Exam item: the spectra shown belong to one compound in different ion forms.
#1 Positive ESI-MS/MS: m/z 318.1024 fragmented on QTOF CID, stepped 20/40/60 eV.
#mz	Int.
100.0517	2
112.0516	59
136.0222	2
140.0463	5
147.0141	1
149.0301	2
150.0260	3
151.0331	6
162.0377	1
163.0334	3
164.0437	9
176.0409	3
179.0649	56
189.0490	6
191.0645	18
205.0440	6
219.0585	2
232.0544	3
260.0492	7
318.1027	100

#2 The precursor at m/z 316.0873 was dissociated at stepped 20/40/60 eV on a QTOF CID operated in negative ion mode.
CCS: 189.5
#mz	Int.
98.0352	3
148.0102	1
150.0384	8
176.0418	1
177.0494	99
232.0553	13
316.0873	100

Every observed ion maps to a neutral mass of 317.0951 from 318.1024 as [M+H]+; 317.0946 from 316.0873 as [M-H]-.
FORMULA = C14H15N5O2S
FRAGMENTS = from the [M+H]+ precursor, 191.0645 C10H11N2S+; 189.0490 C10H9N2S+; 179.0649 C9H11N2S+; 151.0331 C7H7N2S+; 112.0516 C4H6N3O+
SMILES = CCc1ccc2nc(NC(=O)Cn3ncn(C)c3=O)sc2c1
